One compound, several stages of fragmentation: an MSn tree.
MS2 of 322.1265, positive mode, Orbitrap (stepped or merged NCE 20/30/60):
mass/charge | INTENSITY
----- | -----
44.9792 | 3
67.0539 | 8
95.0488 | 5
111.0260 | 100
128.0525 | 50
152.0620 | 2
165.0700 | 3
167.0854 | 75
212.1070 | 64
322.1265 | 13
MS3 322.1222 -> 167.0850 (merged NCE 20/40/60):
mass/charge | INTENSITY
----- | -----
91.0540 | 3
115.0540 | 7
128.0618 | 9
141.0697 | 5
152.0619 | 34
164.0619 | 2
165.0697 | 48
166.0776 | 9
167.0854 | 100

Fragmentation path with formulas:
C20H20NOS+ -(C7H9NOS)-> C13H11+
Which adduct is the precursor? [M+H]+
Best-fit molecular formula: C20H19NOS
Top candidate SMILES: O=C(Cc1ccc(-c2ccccc2)cc1)NCCc1cccs1
